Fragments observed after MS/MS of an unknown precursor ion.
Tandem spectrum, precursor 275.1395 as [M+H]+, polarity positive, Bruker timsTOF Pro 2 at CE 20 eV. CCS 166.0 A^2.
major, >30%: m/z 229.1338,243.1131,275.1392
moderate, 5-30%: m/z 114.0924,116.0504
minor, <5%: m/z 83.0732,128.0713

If [M+H]+ is correct, the neutral compound is 275.1395 - 1.0073 = 274.1322 Da.
10 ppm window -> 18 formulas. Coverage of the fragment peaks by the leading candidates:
C15H18N2O3 +1.8 ppm, 100%
C12H19FN2O4 -2.4 ppm, 83%
C9H19N6O2P +5.5 ppm, 83%
C8H15FN8O2 +7.4 ppm, 83%
We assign C15H18N2O3, which fits the MS/MS peaks best (+1.8 ppm; RDBE = 8).
Reading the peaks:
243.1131 C14H15N2O2+, loss of methanol (CH4O)
229.1338 C14H17N2O+, loss of formic acid (or H2O + CO) (CH2O2)
128.0713 C6H10NO2+, loss of C9H9NO
116.0504 C8H6N+, loss of C7H13NO3
114.0924 C6H12NO+, loss of C9H7NO2
83.0732 C5H9N+, loss of C10H10NO3
The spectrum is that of 1-[(4-cyanophenyl)methyl]-2-(methoxymethyl)pyrrolidine-2-carboxylic acid, C15H18N2O3, SMILES COCC1(C(=O)O)CCCN1Cc1ccc(C#N)cc1.
